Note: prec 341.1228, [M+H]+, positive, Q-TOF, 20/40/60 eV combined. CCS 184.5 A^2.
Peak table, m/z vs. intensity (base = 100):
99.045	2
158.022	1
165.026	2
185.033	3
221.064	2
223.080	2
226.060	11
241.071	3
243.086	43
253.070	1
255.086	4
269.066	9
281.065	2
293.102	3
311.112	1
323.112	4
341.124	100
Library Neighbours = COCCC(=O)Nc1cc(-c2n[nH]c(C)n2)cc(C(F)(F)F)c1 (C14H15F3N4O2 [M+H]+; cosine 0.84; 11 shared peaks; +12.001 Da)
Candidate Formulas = C10H21N4O7P (+2.2 ppm), C15H15F3N4O2 (+2.4 ppm), C9H17F5N4O4 (-4.3 ppm); 76 CHNOPSFCl formulas within 10 ppm
Formula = C15H15F3N4O2
Groups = amide, benzene ring, trifluoromethyl
Name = N-[3-(5-methyl-1H-1,2,4-triazol-3-yl)-5-(trifluoromethyl)phenyl]oxolane-3-carboxamide
Smiles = c1c(-c2n[nH]c(C)n2)cc(NC(=O)C2CCOC2)cc1C(F)(F)F
